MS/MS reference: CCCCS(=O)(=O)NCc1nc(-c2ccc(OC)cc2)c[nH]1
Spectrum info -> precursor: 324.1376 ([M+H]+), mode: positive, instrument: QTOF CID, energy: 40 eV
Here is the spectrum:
intense, 30-100%: 133.0656, 187.0876 | moderate, 5-30%: 147.0685, 172.0641 | faint, 0-5%: 132.0452, 144.0689, 160.0754
Ion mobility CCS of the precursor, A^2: 182.9
